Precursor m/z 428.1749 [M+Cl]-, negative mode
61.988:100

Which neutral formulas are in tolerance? C23H27N3O3 (+0.7 ppm), C22H32ClNO3 (-4.0 ppm), C16H24FN9O2 (+4.6 ppm); 30 CHNOPSFCl formulas within 5 ppm
Composition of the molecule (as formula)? C23H27N3O3
Precursor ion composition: C23H27ClN3O3-
Tentative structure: CC(C(=O)NCc1ccc(C(=O)N2CCOCC2)cc1)N1CCc2ccccc21
Instrument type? Orbitrap ID-X
CE: NCE 15/20/60 merged
